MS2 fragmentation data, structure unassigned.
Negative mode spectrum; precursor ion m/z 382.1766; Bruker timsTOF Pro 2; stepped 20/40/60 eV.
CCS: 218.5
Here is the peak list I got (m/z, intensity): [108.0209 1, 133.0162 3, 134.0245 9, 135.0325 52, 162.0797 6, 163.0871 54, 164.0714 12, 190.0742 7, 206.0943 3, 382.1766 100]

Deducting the [M-H]- adduct from the precursor gives 382.1766 + 1.0073 = 383.1839 Da.
Q: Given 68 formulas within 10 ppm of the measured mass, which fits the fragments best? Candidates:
C16H26ClN7O2 +0.6 ppm, 100%
C15H26N7O3P +1.0 ppm, 100%
C21H25N3O4 -1.6 ppm, 99%
In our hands C21H25N3O4 and C16H26ClN7O2 covered the product ions equally; we went with C21H25N3O4 (-1.6 ppm, RDBE 11).
Breaking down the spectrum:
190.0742 C10H10N2O2-, loss of C11H14NO2
164.0714 C9H10NO2-, loss of C12H14N2O2
163.0871 C9H11N2O-, loss of C12H13NO3
162.0797 C9H10N2O-, loss of C12H14NO3
135.0325 C7H5NO2-, loss of C14H19N2O2
134.0245 C7H4NO2-, loss of C14H20N2O2
Product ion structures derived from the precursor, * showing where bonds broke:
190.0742 *C(=O)c1c[nH]c(C(=O)N2CCCC2)c1
164.0714 *NC1CCOc2ccc(O*)cc21
163.0871 *c1c[nH]c(C(=O)N2CCCC2)c1
162.0797 *c1c[nH]c(C(=O)N2CCCC2)c1
Best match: N-(6-ethoxy-3,4-dihydro-2H-1-benzopyran-4-yl)-5-(pyrrolidine-1-carbonyl)-1H-pyrrole-3-carboxamide (C21H25N3O4), SMILES CCOc1ccc2c(c1)C(NC(=O)c1c[nH]c(C(=O)N3CCCC3)c1)CCO2
